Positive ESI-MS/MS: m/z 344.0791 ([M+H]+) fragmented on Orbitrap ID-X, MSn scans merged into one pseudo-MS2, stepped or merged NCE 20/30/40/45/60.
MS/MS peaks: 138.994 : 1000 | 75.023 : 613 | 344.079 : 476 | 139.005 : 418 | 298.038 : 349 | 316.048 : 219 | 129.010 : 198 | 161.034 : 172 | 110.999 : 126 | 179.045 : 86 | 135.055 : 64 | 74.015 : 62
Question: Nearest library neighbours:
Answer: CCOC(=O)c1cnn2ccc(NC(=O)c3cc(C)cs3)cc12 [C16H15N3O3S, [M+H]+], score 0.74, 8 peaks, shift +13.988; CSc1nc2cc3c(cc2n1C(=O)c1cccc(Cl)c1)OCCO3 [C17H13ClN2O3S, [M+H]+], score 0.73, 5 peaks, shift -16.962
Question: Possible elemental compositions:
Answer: C17H14ClN3O3 (-1.6 ppm), C10H19ClF4NO3P (-2.6 ppm), C14H14FNO8 (+4.3 ppm); 45 CHNOPSFCl formulas within 5 ppm
Question: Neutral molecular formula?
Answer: C17H14ClN3O3
Question: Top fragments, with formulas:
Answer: 298.038 C15H9ClN3O2+, 138.994 C7H4ClO+, 75.023 C6H3+
Question: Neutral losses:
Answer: C2H6O (ethanol) to 298.038
Question: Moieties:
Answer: ester; amide; benzene ring; pyridine; pyrazole; aryl chloride
Question: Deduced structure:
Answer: CCOC(=O)c1cnn2ccc(NC(=O)c3ccccc3Cl)cc12
